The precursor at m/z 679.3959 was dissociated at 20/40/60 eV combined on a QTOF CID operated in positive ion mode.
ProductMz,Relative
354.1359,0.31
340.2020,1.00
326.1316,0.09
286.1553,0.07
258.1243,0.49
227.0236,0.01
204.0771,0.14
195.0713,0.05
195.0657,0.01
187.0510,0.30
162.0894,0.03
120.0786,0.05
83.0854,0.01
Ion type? [2M+H]+. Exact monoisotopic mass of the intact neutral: 339.1947. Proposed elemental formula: C20H25N3O2. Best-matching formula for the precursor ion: C40H51N6O4+. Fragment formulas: 340.2020 C20H26N3O2+; 286.1553 C16H20N3O2+; 258.1243 C14H16N3O2+; 204.0771 C10H10N3O2+; 187.0510 C10H7N2O2+. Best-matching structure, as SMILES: Cc1nnc(-c2cccc(C(=O)N(CC3CC3)C3CCCCC3)c2)o1.
